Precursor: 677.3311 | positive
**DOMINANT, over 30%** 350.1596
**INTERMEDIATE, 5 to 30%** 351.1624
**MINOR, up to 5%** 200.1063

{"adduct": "[2M+Na]+", "formula": "C17H21N5O2", "groups": "amide, methoxy, benzene ring, indole", "name": "N-[3-(methoxymethyl)-1H-1,2,4-triazol-5-yl]-1-(2-methylpropyl)-1H-indole-3-carboxamide", "smiles": "COCc1n[nH]c(NC(=O)c2cn(CC(C)C)c3ccccc23)n1", "instrument": "Bruker timsTOF Pro 2", "collision_energy": "40 eV", "ccs": "243.1"}
